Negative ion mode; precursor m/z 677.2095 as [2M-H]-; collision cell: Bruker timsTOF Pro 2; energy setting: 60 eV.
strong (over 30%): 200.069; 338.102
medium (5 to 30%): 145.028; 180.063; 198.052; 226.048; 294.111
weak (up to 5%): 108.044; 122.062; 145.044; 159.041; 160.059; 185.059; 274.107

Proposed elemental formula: C17H16F3NO3
Identify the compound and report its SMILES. O=C(O)C12CC(C(=O)NC3CC3c3ccc(C(F)(F)F)cc3)(C1)C2
